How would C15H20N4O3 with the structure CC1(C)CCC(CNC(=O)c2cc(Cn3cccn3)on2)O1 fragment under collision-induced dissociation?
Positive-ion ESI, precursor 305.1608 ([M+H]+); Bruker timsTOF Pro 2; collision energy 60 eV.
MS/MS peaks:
MAJOR (>30%): m/z 67.0545 [C5H7+] 81.0449 [C4H5N2+] 95.0860 [C7H11+]
MODERATE (5-30%): m/z 69.0447 [C3H5N2+] 93.0703 [C7H9+] 105.0451 [C6H5N2+] 132.0558 [C7H6N3+] 148.0510 [C7H6N3O+]
Collision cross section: 176.5
